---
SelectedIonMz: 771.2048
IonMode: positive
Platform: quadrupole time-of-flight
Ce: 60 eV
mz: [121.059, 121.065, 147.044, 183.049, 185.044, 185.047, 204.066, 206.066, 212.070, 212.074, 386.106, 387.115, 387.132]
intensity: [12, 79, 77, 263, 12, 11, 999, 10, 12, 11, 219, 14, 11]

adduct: [2M+H]+
neutral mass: 385.0984
formula: C20H19NO5S
smiles: CC(c1ccc(S(C)(=O)=O)cc1)N(C)C(=O)c1cc(=O)c2ccccc2o1
name: N-[1-(4-methanesulfonylphenyl)ethyl]-N-methyl-4-oxo-4H-chromene-2-carboxamide
